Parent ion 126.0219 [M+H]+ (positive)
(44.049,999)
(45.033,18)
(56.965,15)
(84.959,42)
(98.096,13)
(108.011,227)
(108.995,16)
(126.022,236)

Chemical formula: C2H7NO3S
Q: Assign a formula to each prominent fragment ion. 108.011 C2H6NO2S+; 44.049 C2H6N+
Name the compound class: Organic acids and derivatives > Organic sulfonic acids and derivatives > Organosulfonic acids and derivatives
Does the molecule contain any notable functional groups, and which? primary amine, sulfonic acid
Candidate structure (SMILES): NCCS(=O)(=O)O
Compound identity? taurine
Which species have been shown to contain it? Homo sapiens, Artemisia herba-alba and others
Instrument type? Orbitrap ID-X
Which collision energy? NCE 30%
